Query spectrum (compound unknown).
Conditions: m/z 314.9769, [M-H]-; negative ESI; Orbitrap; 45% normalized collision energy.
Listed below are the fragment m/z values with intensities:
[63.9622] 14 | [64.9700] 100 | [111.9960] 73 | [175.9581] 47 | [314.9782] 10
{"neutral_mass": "315.9840", "fragments": "64.9700 HO2S-; 63.9622 O2S-", "formula": "C12H10Cl2N2O2S", "rdbe": "8", "smiles": "O=S(=O)(NCc1ccncc1)c1cc(Cl)ccc1Cl"}
